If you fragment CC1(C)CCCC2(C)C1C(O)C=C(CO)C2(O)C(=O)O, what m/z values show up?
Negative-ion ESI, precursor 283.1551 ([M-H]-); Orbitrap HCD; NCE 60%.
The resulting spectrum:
- Strong [30-100%]: 188.1201,203.1433
- Medium [5-30%]: 44.9978,107.0500,120.0577,121.0656,151.1125,173.0967,175.1123,177.1280,187.1124,191.1436,203.1072,204.1149,205.1226,206.1303,207.1383,219.1382,220.1095,221.1538
